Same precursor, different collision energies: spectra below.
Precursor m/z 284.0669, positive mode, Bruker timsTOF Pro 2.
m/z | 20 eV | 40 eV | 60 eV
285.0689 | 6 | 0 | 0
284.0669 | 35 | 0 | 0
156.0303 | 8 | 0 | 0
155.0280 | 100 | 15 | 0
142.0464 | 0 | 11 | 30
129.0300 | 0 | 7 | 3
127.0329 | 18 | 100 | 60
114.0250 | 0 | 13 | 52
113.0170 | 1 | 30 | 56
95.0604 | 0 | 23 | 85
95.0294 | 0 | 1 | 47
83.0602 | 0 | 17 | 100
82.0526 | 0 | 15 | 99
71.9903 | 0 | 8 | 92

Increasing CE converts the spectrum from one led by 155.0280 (C6H7N2OS+) to one led by 83.0602 (C4H7N2+).
State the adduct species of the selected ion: [M+H]+. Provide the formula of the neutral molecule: C12H11F2N3OS. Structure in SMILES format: C(Sc1nccn1C)C(=O)Nc1c(F)cccc1F. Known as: N-(2,6-difluorophenyl)-2-[(1-methyl-1H-imidazol-2-yl)sulfanyl]acetamide.
